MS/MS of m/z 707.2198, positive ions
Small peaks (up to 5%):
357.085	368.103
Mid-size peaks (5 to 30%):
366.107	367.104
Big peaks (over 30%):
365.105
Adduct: [2M+Na]+
Formula: C17H18N4O2S
Rdbe: 11
Instrument: Bruker timsTOF Pro 2
Collision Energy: 20 eV
Ccs: 270.4
